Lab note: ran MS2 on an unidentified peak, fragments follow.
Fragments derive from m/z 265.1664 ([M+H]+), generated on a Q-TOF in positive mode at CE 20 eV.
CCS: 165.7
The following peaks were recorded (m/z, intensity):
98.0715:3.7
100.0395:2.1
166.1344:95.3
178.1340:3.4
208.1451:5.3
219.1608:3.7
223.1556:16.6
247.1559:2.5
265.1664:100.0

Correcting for [M+H]+, the parent compound comes out at 265.1664 - 1.0073 = 264.1591 Da.
For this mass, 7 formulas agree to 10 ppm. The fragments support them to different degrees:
C13H20N4O2 +1.9 ppm, 100%
C10H21FN4O3 -2.4 ppm, 26%
C11H25N2O3P -4.4 ppm, 100%
C12H25ClN2O2 -5.0 ppm, 27%
Fragment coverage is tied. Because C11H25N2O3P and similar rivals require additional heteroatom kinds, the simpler C13H20N4O2 is chosen (+1.9 ppm; RDBE 6).
Major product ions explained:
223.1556 C11H19N4O+, loss of ketene (C2H2O)
219.1608 C12H19N4+, loss of CH2O2
208.1451 C11H18N3O+, loss of C2H3NO
178.1340 C10H16N3+, loss of C3H5NO2
166.1344 C9H16N3+, loss of C4H5NO2
98.0715 C4H8N3+, loss of C9H13NO2
Assign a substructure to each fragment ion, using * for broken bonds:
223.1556 *NCC(=O)Nc1cc(C2CCCC2)nn1C
208.1451 *CC(=O)Nc1cc(C2CCCC2)nn1C
166.1344 *Nc1cc(C2CCCC2)nn1C
98.0715 *Nc1cc(*)nn1C
Our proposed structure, CC(=O)NCC(=O)Nc1cc(C2CCCC2)nn1C, matches the formula C13H20N4O2.
